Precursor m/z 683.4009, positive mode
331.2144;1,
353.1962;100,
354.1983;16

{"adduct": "[2M+Na]+", "neutral_mass": "330.2056", "formula": "C18H26N4O2", "rdbe": "8", "instrument": "Bruker timsTOF Pro 2", "collision_energy": "20 eV", "ccs": "248.8"}
